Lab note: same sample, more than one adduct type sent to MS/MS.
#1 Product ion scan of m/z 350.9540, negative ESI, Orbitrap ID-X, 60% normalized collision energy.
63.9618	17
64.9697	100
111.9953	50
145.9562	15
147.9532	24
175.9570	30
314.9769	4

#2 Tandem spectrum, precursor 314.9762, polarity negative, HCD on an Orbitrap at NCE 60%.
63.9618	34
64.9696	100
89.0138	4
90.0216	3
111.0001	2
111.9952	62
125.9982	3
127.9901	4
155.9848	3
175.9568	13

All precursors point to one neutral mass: 315.9846 from 350.9540 as [M+Cl]-, 315.9835 from 314.9762 as [M-H]-.
- Which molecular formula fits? C12H10Cl2N2O2S
- What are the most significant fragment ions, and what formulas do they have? from the [M-H]- precursor, 175.9568 C5H3ClNO2S-; 111.9952 C5H3ClN-; 64.9696 HO2S-; 63.9618 O2S-
- What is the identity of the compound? 6-chloro-N-(4-chlorobenzyl)-3-pyridinesulfonamide
- Inferred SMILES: c1cc(Cl)ccc1CNS(=O)(=O)c1ccc(Cl)nc1
